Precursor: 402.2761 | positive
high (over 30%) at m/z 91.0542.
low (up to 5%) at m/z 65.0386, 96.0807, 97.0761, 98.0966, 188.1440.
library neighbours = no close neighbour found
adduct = [M+H]+
formula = C23H35N3O3
diagnostic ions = 91.0542 = benzyl/tropylium
smiles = CC(C)(C)C(=O)N1CCN(CC2CCN(C(=O)OCc3ccccc3)CC2)CC1
name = benzyl 4-{[4-(2,2-dimethylpropanoyl)piperazin-1-yl]methyl}piperidine-1-carboxylate
instrument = Bruker timsTOF Pro 2
collision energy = 60 eV
ccs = 195.4
